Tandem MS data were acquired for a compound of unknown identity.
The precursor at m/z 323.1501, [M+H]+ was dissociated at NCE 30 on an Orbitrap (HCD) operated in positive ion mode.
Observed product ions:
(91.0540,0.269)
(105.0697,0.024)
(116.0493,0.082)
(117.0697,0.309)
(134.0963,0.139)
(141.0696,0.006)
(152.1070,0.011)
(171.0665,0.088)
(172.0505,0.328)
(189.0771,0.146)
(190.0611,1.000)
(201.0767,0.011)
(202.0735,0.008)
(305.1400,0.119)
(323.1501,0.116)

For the [M+H]+ case the neutral comes to 323.1501 - 1.0073 = 322.1428 Da.
Searched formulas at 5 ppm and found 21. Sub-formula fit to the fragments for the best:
C18H18N4O2 -0.5 ppm, 100%
C9H20FN8O2P -0.8 ppm, 97%
C15H19FN4O3 -4.0 ppm, 100%
Rather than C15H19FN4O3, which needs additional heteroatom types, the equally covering C18H18N4O2 is selected (-0.5 ppm, RDBE 12).
Breaking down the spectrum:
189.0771 C9H9N4O+, loss of C9H10O
172.0505 C9H6N3O+, loss of C9H13NO
134.0963 C9H12N+, loss of C9H7N3O2
117.0697 C9H9+, loss of C9H10N4O2
91.0540 C7H7+, loss of C11H12N4O2; benzyl/tropylium
The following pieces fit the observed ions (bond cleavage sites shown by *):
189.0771 *NC(=O)c1cc(-c2ccccn2)n[nH]1
172.0505 *C(=O)c1cc(-c2ccccn2)n[nH]1
134.0963 *CC(Cc1ccccc1)N*
117.0697 *CC(*)Cc1ccccc1
Correct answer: O=C(NC(CO)Cc1ccccc1)c1cc(-c2ccccn2)n[nH]1 with formula C18H18N4O2
